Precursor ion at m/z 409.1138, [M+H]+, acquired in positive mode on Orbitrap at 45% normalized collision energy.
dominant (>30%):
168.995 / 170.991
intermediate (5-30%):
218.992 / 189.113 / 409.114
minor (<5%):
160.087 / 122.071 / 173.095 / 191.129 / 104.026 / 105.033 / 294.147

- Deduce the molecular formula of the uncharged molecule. C18H18F2N4O3S
- Structure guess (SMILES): O=C(c1ccccc1S(=O)(=O)C(F)F)N1CC2CN(c3cnccn3)CC2C1
